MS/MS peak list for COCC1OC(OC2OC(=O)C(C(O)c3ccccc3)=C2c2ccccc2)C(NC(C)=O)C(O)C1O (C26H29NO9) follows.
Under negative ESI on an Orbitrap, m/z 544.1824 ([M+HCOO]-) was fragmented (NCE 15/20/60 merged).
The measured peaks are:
Mass	59.0136	100.0402	101.0241	101.0397	160.0612	179.0865	191.0863	206.0732	207.0811	234.0972	235.0758	263.0698
RA	4	28	3	10	6	19	17	4	15	5	5	100
